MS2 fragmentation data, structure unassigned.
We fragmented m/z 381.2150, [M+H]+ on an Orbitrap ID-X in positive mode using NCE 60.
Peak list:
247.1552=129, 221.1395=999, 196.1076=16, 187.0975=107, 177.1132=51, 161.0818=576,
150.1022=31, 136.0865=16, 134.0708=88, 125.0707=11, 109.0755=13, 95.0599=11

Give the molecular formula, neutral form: C19H24N8O
Elucidated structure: Cc1cc(N2CCOCC2)nc(N2CCN(c3ccn4nccc4n3)CC2)n1
What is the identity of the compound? 4-[6-methyl-2-(4-{pyrazolo[1,5-a]pyrimidin-5-yl}piperazin-1-yl)pyrimidin-4-yl]morpholine
